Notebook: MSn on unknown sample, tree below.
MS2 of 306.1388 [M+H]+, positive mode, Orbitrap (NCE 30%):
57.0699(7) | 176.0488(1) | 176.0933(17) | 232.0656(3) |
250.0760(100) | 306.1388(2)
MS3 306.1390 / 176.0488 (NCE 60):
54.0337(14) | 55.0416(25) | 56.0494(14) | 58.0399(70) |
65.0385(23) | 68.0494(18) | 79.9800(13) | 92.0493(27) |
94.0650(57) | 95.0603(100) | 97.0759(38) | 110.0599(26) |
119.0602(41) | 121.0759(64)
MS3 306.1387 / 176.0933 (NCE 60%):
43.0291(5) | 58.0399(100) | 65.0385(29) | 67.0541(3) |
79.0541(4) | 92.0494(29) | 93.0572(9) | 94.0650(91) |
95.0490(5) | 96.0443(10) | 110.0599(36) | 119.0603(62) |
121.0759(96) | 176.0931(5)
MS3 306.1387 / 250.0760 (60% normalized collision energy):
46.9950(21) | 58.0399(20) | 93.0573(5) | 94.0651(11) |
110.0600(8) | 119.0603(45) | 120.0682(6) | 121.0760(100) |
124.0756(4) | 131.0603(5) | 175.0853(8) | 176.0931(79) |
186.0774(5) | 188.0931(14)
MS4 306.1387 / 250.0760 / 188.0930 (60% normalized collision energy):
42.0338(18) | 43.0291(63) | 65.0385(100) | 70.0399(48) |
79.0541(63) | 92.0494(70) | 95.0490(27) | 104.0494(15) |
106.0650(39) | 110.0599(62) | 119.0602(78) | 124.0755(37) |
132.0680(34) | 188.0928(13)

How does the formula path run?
C14H20N5OS+, minus C6H10OS gives C8H10N5+
C14H20N5OS+, minus C4H8 gives C10H12N5OS+, minus CH2OS gives C9H10N5+
Top-ranked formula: C14H19N5OS. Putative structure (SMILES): Cc1cccc(-c2nc(NC(=O)CSC(C)(C)C)n[nH]2)n1. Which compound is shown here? 2-(tert-butylsulfanyl)-N-[5-(6-methylpyridin-2-yl)-4H-1,2,4-triazol-3-yl]acetamide.
